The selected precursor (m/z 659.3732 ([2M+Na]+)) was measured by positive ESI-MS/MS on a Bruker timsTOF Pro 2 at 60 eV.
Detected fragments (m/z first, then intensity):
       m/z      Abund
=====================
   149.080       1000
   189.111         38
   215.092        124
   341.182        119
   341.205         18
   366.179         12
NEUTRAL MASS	318.1917
PRECURSOR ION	C28H44N16NaO2+
FRAGMENTS	341.182 C14H22N8NaO+; 189.111 C8H14N4Na+; 149.080 C5H10N4Na+
FORMULA	C14H22N8O
RDBE	8
GROUPS	urea
SMILES	C(CCc1nc[nH]n1)NC(=O)Nc1ncn(C2CCCCC2)n1
NAME	1-(1-cyclohexyl-1H-1,2,4-triazol-3-yl)-3-[3-(1H-1,2,4-triazol-3-yl)propyl]urea
